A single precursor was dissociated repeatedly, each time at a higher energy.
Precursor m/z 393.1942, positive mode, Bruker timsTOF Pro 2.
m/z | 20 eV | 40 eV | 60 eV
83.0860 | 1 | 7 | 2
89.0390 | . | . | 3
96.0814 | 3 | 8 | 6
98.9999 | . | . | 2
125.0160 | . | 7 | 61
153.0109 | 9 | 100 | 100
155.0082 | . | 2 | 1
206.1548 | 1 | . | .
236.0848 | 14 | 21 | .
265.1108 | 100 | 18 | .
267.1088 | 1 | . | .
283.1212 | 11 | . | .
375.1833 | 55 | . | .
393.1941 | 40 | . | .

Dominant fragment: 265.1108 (C14H18ClN2O+) at low energy, 153.0109 (C8H6ClO+) at high energy.
Adduct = [M+H]+
Fragments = 375.1833 C21H28ClN2O2+; 283.1212 C14H20ClN2O2+; 265.1108 C14H18ClN2O+; 236.0848 C13H15ClNO+; 153.0109 C8H6ClO+; 125.0160 C7H6Cl+
Formula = C21H29ClN2O3
Smiles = Cc1c(Cl)cccc1C(=O)NCC1(O)CCN(C(=O)C2CC(C)(C)C2)CC1
